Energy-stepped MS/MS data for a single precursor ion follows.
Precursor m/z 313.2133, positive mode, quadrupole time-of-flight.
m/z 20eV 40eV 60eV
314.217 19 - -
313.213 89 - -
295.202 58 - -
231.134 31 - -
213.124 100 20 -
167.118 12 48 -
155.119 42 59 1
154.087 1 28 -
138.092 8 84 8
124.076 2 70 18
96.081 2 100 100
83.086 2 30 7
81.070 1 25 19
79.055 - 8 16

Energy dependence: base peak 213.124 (C10H17N2O3+) at low CE -> 96.081 (C6H10N+) at high CE.
Question: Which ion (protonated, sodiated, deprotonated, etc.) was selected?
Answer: [M+H]+
Question: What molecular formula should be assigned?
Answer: C16H28N2O4
Question: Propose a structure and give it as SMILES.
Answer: CNC(=O)CC1(O)CCCN(C(=O)COCC2CCCC2)C1
